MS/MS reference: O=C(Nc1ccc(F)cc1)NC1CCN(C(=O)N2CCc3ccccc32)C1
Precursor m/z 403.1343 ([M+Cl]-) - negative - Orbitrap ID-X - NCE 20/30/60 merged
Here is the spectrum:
110.0406:100[C6H5FN-] 367.1568:40[C20H20FN4O2-] 403.1334:37 248.0827:9
